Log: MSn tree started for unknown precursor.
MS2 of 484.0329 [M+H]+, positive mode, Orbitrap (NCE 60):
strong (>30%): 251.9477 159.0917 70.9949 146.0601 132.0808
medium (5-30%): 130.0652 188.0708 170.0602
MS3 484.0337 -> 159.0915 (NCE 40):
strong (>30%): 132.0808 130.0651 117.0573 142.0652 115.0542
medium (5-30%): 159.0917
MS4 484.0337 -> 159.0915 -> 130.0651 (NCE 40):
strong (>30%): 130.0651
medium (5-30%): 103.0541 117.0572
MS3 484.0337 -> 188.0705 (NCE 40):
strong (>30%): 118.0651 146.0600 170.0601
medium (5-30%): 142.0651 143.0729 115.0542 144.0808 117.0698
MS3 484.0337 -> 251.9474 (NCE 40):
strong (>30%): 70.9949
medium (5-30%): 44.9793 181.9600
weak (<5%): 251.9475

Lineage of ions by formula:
C22H19BrN3O3S+ -(C12H8BrNO3S)-> C10H11N2+ -(CH3N)-> C9H8N+
C22H19BrN3O3S+ -(C11H9BrN2OS)-> C11H10NO2+
C22H19BrN3O3S+ -(C12H12N2O3)-> C10H7BrNS+
1. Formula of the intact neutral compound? C22H18BrN3O3S
2. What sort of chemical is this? Organic acids and derivatives > Carboxylic acids and derivatives
3. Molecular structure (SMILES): O=C(Cc1csc(-c2cccc(Br)c2)n1)NC(Cc1c[nH]c2ccccc12)C(=O)O
